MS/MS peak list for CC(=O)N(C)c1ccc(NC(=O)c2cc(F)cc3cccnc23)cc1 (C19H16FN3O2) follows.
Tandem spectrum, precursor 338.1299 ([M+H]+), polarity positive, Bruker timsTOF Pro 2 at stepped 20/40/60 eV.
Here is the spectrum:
# + (≤ 5 %)
119.0297,154.0403
# ++ (5–30 %)
126.0342,265.0774,320.1194,338.1304
# +++ (> 30 %)
146.0406,174.0355
Collision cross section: 186.8
